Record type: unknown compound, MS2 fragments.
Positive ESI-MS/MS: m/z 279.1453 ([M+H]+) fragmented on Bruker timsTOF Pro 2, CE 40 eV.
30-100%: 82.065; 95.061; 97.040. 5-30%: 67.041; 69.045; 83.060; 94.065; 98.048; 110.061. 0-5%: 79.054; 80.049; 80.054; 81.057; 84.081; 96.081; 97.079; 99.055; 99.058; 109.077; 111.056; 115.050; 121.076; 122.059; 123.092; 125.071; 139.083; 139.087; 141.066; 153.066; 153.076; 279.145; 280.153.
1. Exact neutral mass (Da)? 278.1379
2. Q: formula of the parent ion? C13H19N4O3+
3. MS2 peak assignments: 97.040 C4H5N2O+; 95.061 C5H7N2+; 82.065 C5H8N+
4. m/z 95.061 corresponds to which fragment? C5H7N2+
5. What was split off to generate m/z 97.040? C9H14N2O2
6. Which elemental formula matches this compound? C13H18N4O3
7. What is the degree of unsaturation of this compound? 7
8. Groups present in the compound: amide; nitrile
9. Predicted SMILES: CCC(C)(C#N)C(=O)N1CC(OCc2nc(C)no2)C1
